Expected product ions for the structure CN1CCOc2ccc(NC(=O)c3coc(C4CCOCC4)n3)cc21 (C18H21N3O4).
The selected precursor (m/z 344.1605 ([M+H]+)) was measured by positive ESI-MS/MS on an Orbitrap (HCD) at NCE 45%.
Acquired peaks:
94.0650 4 C6H8N+
122.0599 4 C7H8NO+
124.0756 4 C7H10NO+
148.0756 10 C9H10NO+
149.0709 10 C8H9N2O+
150.0549 8 C8H8NO2+
152.0705 7 C8H10NO2+
163.0865 6 C9H11N2O+
164.0943 100 C9H12N2O+
166.0861 7 C9H12NO2+
180.0656 4 C9H10NO3+
191.0811 16 C10H11N2O2+
198.0760 28
232.1080 5 C12H14N3O2+
326.1497 4 C18H20N3O3+
329.1351 7 C17H19N3O4+
